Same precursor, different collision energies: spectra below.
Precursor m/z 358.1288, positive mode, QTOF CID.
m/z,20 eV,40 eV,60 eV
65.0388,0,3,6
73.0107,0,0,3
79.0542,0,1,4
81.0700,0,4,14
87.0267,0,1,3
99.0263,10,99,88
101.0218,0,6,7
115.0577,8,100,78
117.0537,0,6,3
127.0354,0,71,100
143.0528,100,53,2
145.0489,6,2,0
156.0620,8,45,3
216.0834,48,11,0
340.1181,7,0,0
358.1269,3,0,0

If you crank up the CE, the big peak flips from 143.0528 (C7H11OS+) to 127.0354 (C7H5F2+).
adduct: [M+H]+
fragments: 216.0834 C10H12F2NO2+, 156.0620 C8H8F2N+, 143.0528 C7H11OS+, 127.0354 C7H5F2+, 115.0577 C6H11S+, 99.0263 C5H7S+, 81.0700 C6H9+
formula: C17H21F2NO3S
smiles: O=C(O)CCN(Cc1cccc(F)c1F)C(=O)CC1CCSCC1
